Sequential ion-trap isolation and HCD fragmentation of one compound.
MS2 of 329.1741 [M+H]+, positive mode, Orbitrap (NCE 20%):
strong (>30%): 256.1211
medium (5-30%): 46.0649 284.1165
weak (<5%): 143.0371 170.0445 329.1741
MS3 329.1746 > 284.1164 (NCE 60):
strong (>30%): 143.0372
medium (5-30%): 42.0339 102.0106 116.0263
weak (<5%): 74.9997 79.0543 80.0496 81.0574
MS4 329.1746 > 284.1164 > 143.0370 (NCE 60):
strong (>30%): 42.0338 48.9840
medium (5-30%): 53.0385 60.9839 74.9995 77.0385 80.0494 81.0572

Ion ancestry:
C15H26ClN4O2+ -(C2H7N)-> C13H19ClN3O2+ -(C7H11NO2)-> C6H8ClN2+
{"formula": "C15H25ClN4O2", "smiles": "Cc1nn(CC(=O)NC(CC(C)C)C(=O)N(C)C)c(C)c1Cl"}
